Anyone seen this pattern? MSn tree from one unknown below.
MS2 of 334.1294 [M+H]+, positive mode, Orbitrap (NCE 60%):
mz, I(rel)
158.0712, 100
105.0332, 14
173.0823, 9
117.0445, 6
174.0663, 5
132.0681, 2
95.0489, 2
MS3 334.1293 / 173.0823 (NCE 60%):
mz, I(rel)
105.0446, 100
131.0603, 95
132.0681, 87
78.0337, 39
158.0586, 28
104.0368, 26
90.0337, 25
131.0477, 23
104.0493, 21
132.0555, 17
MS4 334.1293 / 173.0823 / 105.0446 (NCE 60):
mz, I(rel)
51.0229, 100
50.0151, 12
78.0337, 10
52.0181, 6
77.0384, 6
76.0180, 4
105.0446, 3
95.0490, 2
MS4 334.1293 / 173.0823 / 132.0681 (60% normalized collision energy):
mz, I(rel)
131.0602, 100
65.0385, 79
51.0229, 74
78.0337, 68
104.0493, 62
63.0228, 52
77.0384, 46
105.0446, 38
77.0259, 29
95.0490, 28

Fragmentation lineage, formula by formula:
C18H16N5O2+, minus C9H7NO2 gives C9H9N4+, minus CHN2 gives C8H8N2+
formula	C18H15N5O2
smiles	Cn1cnc2cc(-c3noc(CNC(=O)c4ccccc4)n3)ccc21
name	N-{[3-(1-METHYL-1H-1,3-BENZODIAZOL-5-YL)-1,2,4-OXADIAZOL-5-YL]METHYL}BENZAMIDE
